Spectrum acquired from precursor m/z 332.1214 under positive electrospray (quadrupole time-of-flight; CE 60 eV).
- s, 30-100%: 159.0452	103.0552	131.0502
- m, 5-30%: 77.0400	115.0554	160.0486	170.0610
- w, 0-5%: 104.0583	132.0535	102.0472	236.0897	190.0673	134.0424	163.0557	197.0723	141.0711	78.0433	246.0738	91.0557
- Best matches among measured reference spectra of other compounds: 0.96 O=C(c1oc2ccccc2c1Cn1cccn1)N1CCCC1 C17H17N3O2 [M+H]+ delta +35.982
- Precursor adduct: [M+H]+
- Calc. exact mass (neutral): 331.1132
- State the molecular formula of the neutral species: C17H15F2N3O2
- Which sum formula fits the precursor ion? C17H16F2N3O2+
- Major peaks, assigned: 236.0897 C13H12F2NO+, 159.0452 C10H7O2+
- Assigned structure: O=C(c1oc2ccccc2c1Cn1cccn1)N1CC(F)C(F)C1
- Name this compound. 1-({2-[(3R,4S)-3,4-difluoropyrrolidine-1-carbonyl]-1-benzofuran-3-yl}methyl)-1H-pyrazole
